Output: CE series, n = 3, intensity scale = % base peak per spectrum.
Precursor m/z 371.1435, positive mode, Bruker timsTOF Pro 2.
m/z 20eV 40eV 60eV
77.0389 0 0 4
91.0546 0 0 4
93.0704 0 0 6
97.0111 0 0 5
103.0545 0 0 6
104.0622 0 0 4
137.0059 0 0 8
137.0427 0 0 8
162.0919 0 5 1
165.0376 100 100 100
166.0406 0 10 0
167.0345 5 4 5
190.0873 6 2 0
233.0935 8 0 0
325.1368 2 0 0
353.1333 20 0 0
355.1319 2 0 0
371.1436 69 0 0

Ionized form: [M+H]+. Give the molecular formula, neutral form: C20H22N2O3S. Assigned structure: c1(N2CCC(NC(=O)c3cc4c(s3)CCCC4)C2=O)ccccc1OC.
